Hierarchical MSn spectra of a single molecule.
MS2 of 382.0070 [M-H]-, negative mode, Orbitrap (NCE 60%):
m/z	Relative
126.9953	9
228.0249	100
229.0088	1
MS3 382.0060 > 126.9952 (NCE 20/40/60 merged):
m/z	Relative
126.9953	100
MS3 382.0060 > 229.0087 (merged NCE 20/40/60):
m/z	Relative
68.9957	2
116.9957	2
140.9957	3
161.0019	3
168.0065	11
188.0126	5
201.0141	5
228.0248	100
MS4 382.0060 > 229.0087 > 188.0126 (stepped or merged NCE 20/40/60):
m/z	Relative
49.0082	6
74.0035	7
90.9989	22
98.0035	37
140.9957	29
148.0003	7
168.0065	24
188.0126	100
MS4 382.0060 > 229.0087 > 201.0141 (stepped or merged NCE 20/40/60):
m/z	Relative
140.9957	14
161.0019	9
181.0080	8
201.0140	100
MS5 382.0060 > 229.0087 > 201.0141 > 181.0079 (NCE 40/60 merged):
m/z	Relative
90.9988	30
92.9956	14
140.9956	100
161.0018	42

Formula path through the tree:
C15H7ClF6NO2- -(C9H3F6NO)-> C6H4ClO-
1. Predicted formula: C15H8ClF6NO2
2. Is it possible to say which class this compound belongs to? Benzene and substituted derivatives / Anilides
3. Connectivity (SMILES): C(=O)(Nc1cc(C(F)(F)F)cc(C(F)(F)F)c1)c1cc(Cl)ccc1O
